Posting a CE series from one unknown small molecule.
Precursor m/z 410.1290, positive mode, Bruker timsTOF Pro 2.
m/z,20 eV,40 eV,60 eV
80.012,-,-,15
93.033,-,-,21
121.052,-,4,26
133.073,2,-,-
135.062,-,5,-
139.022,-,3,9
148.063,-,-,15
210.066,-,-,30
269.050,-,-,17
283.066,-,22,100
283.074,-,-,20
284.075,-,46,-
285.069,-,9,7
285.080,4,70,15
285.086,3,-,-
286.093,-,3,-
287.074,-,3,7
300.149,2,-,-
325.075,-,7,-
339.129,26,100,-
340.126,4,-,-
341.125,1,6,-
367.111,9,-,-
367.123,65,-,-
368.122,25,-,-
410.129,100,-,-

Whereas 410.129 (C20H20N5O3S+) is the most intense fragment under gentle conditions, 283.066 (C14H11N4OS+) prevails under harsh ones.
Fragmented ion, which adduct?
[M+H-NH3]+
Identify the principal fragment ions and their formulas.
367.123 C19H19N4O2S+, 339.129 C18H19N4OS+, 285.080 C14H13N4OS+, 283.066 C14H11N4OS+, 269.050 C13H9N4OS+, 93.033 C6H5O+
Chemical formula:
C20H22N6O3S
Translate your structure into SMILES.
COc1ccc(-n2c(SC(C(=O)NC(N)=O)C(C)C)nnc2-c2ccncc2)cc1
